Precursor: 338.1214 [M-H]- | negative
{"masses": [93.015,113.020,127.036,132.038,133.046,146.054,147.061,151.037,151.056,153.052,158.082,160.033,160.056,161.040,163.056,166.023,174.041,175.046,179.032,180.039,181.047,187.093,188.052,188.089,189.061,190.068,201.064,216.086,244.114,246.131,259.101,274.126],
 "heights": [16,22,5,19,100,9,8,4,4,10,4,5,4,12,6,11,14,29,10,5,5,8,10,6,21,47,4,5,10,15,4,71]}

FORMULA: C17H19F2NO4
PRECURSOR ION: C17H18F2NO4-
FRAGMENTS: 161.040 C10H6FO-, 133.046 C9H6F-, 132.038 C9H5F-, 113.020 C6H3F2-, 93.015 C6H2F-
GROUPS: carboxylic acid, amide, benzene ring, aryl fluoride
SMILES: O=C(O)CN(C(=O)C1CC1c1ccc(F)cc1F)C1CCOCC1
INSTRUMENT: Bruker timsTOF Pro 2
COLLISION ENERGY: 40 eV
CCS: 180.1
